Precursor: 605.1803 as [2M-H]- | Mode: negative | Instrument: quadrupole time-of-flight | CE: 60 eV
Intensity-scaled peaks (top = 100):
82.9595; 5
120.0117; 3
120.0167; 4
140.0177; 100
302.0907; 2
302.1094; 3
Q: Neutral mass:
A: 303.0941
Q: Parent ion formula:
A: C26H35F2N2O8S2-
Q: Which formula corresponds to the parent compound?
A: C13H18FNO4S
Q: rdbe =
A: 5
Q: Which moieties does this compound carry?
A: carboxylic acid, sulfonamide, benzene ring
Q: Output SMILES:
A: CC(C)c1ccc(C(=O)O)cc1S(=O)(=O)N(C)CCF
